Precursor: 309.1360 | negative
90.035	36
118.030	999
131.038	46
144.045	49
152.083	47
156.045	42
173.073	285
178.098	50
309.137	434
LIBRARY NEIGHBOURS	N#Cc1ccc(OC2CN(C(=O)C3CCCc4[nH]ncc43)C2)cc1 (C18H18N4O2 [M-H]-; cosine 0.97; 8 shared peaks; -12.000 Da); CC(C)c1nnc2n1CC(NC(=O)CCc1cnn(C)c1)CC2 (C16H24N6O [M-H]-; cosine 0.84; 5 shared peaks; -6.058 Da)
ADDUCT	[M-H]-
CANDIDATE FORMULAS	C17H18N4O2 (+1.0 ppm), C9H22N6O4S (+3.1 ppm), C10H23N4O5P (+8.6 ppm), C15H17F3N4 (+8.9 ppm), C13H14N10 (+9.6 ppm); 32 CHNOPSFCl formulas within 10 ppm
FORMULA	C17H18N4O2
PRECURSOR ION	C17H17N4O2-
SMILES	c1cc(OC2CN(C(=O)Cc3c(C)n[nH]c3C)C2)ccc1C#N
INSTRUMENT	Bruker timsTOF Pro 2
COLLISION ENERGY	stepped 20/40/60 eV
CCS	176.7
